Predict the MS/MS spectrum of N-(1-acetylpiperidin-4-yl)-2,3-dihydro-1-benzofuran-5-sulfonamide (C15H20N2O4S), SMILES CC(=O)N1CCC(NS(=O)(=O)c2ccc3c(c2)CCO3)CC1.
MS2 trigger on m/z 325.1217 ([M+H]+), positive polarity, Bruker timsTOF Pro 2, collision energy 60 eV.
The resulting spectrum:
m/z  Abundance  annotation
65.038  13  C5H5+
77.038  7  C6H5+
79.054  3  C6H7+
82.065  3  C5H8N+
84.081  31  C5H10N+
91.054  100  C7H7+
107.049  9  C7H7O+
119.050  74  C8H7O+
135.044  25
CCS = 174.4
